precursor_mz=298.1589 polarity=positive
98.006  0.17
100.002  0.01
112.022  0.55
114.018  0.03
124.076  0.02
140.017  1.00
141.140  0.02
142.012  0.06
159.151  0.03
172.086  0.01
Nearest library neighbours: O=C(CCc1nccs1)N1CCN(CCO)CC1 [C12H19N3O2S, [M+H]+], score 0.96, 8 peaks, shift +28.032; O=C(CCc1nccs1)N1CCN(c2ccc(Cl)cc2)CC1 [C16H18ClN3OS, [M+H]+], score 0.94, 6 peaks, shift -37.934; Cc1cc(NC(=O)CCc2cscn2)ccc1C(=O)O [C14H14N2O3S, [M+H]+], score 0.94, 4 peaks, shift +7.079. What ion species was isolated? [M+H]+. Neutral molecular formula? C14H23N3O2S. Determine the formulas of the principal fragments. 159.151 C8H19N2O+, 140.017 C6H6NOS+, 112.022 C5H6NS+, 98.006 C4H4NS+. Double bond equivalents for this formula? 5. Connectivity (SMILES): CCC(O)CN1CCN(C(=O)CCc2nccs2)CC1. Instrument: Bruker timsTOF Pro 2. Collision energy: 40 eV. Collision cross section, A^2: 171.3.
